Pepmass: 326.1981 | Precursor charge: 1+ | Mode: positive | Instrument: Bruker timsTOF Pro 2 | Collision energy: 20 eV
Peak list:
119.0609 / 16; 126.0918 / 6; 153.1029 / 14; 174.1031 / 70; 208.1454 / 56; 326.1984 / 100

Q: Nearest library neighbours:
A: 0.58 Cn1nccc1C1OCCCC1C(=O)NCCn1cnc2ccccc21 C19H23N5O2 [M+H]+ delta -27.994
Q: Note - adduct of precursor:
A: [M+H]+
Q: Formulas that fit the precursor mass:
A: C10H25ClFN9 (+0.8 ppm), C18H23N5O (+1.7 ppm), C15H29F2NO2S (+6.5 ppm), C15H27N5OS (-8.6 ppm), C15H33ClNO2P (-9.0 ppm); 21 CHNOPSFCl formulas within 10 ppm
Q: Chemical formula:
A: C18H23N5O
Q: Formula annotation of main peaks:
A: 208.1454 C11H18N3O+; 174.1031 C10H12N3+; 119.0609 C7H7N2+
Q: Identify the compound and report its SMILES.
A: n1ccc(C2OCCC2CNCCn2cnc3ccccc32)n1C
